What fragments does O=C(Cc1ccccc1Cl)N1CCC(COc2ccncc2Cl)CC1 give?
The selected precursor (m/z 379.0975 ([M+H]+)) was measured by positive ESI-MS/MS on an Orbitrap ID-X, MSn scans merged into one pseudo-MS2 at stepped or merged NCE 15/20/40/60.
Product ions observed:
s, over 30%: [98.096,125.015,250.099]
m, 5 to 30%: [130.005]
w, up to 5%: [44.049,89.038,379.097]
